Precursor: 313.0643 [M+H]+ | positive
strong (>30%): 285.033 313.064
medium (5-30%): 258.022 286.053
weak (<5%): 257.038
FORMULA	C16H12N2O3S
FRAGMENTS	286.053 C15H12NO3S+; 285.033 C14H9N2O3S+; 258.022 C13H8NO3S+
GROUPS	nitrile, benzene ring, thiazole
SMILES	CCOc1ccc2cc(-c3csc(CC#N)n3)c(=O)oc2c1
INSTRUMENT	Orbitrap ID-X
COLLISION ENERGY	NCE 30%
